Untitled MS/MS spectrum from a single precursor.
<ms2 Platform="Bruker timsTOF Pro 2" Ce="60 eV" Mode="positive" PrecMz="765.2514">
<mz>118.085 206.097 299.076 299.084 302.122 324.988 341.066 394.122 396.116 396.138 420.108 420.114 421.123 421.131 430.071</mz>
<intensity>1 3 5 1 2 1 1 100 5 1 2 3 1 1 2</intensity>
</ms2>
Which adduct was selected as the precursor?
[2M+Na]+
Precursor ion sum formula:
C32H44F2N6NaO8S2+
Formula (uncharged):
C16H22FN3O4S
Inferred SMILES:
Cc1cnn(-c2ccc(S(=O)(=O)N(C)CC(C)(CO)CO)cc2F)c1
Assigned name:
2-methyl-2-{[N-methyl-3-fluoro-4-(4-methyl-1H-pyrazol-1-yl)benzenesulfonamido]methyl}propane-1,3-diol
